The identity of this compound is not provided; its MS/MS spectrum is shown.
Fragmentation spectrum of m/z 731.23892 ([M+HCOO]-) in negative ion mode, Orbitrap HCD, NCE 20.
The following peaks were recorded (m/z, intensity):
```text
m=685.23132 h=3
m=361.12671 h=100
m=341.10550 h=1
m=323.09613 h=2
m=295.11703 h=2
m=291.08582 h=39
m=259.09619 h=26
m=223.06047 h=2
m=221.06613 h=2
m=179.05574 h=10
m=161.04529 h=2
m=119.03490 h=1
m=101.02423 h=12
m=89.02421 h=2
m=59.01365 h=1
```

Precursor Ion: C32H43O19-
Fragments: 361.12671 C19H21O7-; 291.08582 C15H15O6-; 259.09619 C15H15O4-; 179.05574 C6H11O6-; 101.02423 C4H5O3-
Formula: C31H42O17
Smiles: CC=C1C(OC2OC(COC3OC(CO)C(O)C(O)C3O)C(O)C(O)C2O)OC=C(C(=O)OC)C1CC(=O)OCCc1ccc(O)cc1
Name: Excelside b
Main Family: Oleaceae
